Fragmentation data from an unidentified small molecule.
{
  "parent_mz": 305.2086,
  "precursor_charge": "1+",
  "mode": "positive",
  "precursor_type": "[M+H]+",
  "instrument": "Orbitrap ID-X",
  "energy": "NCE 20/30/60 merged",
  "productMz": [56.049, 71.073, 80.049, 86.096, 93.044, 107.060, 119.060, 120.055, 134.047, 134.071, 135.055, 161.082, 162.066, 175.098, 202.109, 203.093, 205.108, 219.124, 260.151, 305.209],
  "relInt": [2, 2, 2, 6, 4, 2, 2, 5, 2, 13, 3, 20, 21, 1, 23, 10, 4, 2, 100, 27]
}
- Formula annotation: C15H24N6O
- Canonical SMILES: Cc1nn(C)c(-n2ccnc2C)c1C(=O)NC(C)CN(C)C
